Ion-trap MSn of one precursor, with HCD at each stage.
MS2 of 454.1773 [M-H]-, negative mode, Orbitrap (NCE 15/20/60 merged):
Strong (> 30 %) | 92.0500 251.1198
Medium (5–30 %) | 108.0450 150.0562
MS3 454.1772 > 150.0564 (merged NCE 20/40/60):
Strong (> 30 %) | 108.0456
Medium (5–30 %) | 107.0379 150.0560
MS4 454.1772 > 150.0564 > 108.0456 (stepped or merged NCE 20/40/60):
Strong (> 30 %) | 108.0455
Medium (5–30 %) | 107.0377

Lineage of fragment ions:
C27H24N3O4- -(C19H16N2O2)-> C8H8NO2- -(C2H2O)-> C6H6NO-
1. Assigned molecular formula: C27H25N3O4
2. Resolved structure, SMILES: CC(=O)N1CC(C(=O)N2c3ccccc3CCC2C(=O)Nc2ccccc2)Oc2ccccc21
